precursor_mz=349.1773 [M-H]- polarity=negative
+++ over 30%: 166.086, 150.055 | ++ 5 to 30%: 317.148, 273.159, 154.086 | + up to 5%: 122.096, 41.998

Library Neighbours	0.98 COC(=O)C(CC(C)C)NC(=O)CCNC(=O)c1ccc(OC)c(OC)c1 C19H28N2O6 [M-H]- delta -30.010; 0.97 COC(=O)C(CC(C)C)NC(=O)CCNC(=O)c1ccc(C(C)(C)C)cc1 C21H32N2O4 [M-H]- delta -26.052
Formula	C18H26N2O5
Precursor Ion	C18H25N2O5-
Rdbe	7
Groups	ester, amide, methoxy, benzene ring
Smiles	COC(=O)C(CC(C)C)NC(=O)CCNC(=O)c1cccc(OC)c1
Name	methyl N-)(3-methoxyphenyl)carbonyl(-beta-alanylleucinate
Instrument	Orbitrap ID-X
Collision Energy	NCE 20%
